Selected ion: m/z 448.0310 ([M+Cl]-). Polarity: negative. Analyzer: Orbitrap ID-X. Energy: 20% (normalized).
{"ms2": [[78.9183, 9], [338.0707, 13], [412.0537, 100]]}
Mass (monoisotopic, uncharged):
413.0616
Candidate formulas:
C18H15N5O3S2 (-0.1 ppm), C10H25ClN3O6PS2 (+1.2 ppm), C18H12F5N3OS (-1.3 ppm); 116 CHNOPSFCl formulas within 5 ppm
Q: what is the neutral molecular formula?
C18H15N5O3S2
Precursor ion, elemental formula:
C18H15ClN5O3S2-
Annotate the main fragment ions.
412.0537 C18H14N5O3S2-
Contained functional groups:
amide; sulfonamide; thioether; benzene ring; pyridine
SMILES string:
NS(=O)(=O)c1ccc(NC(=O)CSc2nnc3ccc4ccccc4n23)cc1
